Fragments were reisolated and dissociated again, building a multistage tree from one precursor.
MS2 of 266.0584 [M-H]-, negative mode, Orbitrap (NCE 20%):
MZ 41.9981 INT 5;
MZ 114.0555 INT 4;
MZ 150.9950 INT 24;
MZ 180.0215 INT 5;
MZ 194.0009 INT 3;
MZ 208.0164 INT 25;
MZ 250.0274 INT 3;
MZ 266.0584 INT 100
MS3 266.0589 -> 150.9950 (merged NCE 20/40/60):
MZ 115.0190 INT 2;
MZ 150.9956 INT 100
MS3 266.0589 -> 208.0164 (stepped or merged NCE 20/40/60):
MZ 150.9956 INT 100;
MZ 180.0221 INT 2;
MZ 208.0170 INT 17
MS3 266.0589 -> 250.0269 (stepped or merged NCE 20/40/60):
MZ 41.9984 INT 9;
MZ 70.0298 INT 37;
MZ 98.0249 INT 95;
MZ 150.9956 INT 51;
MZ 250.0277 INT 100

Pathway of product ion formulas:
C13H13ClNO3- -(C5H9NO2)-> C8H4ClO-
C13H13ClNO3- -(C3H6O)-> C10H7ClNO2-
C13H13ClNO3- -(CH4)-> C12H9ClNO3-
FORMULA	C13H14ClNO3
SMILES	CC(C)(O)CNC(=O)c1ccc(Cl)c2occc12
NAME	7-chloro-N-(2-hydroxy-2-methylpropyl)-1-benzofuran-4-carboxamide
